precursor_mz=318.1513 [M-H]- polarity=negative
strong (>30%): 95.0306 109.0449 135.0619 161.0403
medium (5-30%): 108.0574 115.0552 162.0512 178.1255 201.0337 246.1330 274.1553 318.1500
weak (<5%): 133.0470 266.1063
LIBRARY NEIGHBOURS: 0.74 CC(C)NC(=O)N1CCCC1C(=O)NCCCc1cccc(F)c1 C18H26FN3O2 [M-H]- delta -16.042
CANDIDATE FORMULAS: C18H22FNO3 (+0.6 ppm), C15H27Cl2N3 (+1.2 ppm), C13H26ClN5S (-3.7 ppm), C11H25N7S2 (-8.5 ppm); 28 CHNOPSFCl formulas within 10 ppm
FORMULA: C18H22FNO3
FRAGMENTS: 161.0403 C10H6FO-, 135.0619 C9H8F-, 95.0306 C6H4F-
GROUPS: carboxylic acid; amide; benzene ring; piperidine; aryl fluoride
SMILES: O=C(O)CCC1CCCN(C(=O)C2CC2c2cccc(F)c2)C1
INSTRUMENT: Bruker timsTOF Pro 2
COLLISION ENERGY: 40 eV
CCS: 178.1
